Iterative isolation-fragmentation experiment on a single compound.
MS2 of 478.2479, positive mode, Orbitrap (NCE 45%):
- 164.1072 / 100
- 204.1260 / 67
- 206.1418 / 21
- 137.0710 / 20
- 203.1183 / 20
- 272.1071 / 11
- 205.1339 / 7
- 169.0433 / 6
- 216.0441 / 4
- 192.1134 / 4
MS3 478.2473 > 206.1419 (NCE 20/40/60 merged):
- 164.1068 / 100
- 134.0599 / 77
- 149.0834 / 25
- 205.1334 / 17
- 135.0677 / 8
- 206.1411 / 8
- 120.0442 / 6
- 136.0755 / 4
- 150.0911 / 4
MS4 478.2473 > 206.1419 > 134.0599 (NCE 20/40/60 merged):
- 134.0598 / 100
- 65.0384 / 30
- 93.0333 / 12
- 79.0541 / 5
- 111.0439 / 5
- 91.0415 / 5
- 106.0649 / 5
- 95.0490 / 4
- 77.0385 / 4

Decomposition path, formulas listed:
C23H36N5O4S+ -(C11H18N3O3S)-> C12H18N2O+ -(C4H10N)-> C8H8NO+
{"adduct": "[M+H]+", "formula": "C23H35N5O4S", "smiles": "C(CC)n1cc(C(=O)NCCCC)c(S(=O)(=O)N2CCN(c3ccccc3OCC)CC2)n1", "name": "N-butyl-3-{[4-(2-ethoxyphenyl)piperazin-1-yl]sulfonyl}-1-propyl-1H-pyrazole-4-carboxamide"}
